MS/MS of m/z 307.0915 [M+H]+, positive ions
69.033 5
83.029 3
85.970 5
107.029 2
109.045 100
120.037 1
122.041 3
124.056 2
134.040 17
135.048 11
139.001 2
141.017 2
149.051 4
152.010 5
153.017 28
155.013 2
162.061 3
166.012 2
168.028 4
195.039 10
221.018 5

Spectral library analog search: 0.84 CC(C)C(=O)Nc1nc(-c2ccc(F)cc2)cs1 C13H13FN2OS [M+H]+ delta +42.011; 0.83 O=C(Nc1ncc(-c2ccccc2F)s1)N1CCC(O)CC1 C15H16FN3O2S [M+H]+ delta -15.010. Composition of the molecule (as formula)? C15H15FN2O2S. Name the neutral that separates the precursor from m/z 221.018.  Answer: C5H10O. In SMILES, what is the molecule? CC1OCCC1C(=O)Nc1ncc(-c2ccc(F)cc2)s1. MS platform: Bruker timsTOF Pro 2. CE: 60 eV. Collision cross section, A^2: 170.1.
